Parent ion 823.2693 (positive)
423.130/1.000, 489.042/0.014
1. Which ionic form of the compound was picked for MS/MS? [2M+Na]+
2. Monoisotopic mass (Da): 400.1399
3. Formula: C22H19F3N2O2
4. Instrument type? Bruker timsTOF Pro 2
5. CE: stepped 20/40/60 eV
